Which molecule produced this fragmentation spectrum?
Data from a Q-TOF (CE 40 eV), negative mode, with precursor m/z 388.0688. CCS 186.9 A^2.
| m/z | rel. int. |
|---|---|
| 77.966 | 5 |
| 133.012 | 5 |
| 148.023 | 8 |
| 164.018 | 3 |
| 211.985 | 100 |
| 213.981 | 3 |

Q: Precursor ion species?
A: [M-H]-
Q: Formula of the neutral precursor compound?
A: C19H19NO4S2
Q: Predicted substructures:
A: carboxylic acid, sulfonamide, benzene ring, thiophene
Q: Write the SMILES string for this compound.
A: O=C(O)CCC(Cc1ccccc1)NS(=O)(=O)c1csc2ccccc12
